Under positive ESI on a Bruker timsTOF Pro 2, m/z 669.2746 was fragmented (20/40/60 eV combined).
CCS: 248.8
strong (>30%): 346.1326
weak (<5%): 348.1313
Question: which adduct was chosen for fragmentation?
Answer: [2M+Na]+
Question: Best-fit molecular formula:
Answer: C19H18FN3O
